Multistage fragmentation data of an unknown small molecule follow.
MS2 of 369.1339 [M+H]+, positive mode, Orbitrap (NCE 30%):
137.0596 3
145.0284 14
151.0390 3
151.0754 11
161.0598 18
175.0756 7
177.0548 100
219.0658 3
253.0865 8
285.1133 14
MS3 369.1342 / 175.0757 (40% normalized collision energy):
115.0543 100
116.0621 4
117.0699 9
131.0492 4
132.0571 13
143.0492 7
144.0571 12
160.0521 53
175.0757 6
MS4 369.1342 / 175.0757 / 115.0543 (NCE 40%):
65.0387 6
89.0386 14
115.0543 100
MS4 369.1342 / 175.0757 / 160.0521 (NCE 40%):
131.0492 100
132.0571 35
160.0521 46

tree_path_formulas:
C21H21O6+, minus C10H10O4 gives C11H11O2+, minus C2H4O2 gives C9H7+
C21H21O6+, minus C10H10O4 gives C11H11O2+, minus CH3 gives C10H8O2+
Chemical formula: C21H20O6. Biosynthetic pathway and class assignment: Shikimates and Phenylpropanoids / Diarylheptanoids / Linear diarylheptanoids. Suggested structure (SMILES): COc1cc(C=CC(=O)CC(=O)C=Cc2ccc(O)c(OC)c2)ccc1O. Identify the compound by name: curcumin. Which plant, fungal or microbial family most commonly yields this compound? Zingiberaceae.
